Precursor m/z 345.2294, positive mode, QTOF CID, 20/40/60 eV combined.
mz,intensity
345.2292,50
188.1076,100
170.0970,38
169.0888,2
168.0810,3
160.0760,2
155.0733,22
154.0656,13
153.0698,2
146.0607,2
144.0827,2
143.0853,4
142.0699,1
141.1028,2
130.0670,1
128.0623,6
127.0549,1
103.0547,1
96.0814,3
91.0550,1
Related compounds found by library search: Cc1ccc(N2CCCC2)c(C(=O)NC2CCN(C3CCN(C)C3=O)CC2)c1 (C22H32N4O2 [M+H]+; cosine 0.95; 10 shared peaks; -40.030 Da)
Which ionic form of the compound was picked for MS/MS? [M+H]+
Monoisotopic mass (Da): 344.2212
Candidate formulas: C19H28N4O2 (+2.6 ppm), C18H33ClN2O2 (-2.7 ppm), C18H32O6 (+6.5 ppm), C12H25FN10O (+7.1 ppm), C14H26F2N8 (-7.9 ppm); 22 CHNOPSFCl formulas within 10 ppm
Proposed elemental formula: C19H28N4O2
Formula, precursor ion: C19H29N4O2+
Exercise: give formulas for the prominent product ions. 188.1076 C12H14NO+, 170.0970 C12H12N+, 155.0733 C11H9N+
SMILES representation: C1CCN(CC(N)=O)CC1NC(=O)c1cc(C)ccc1N1CCCC1
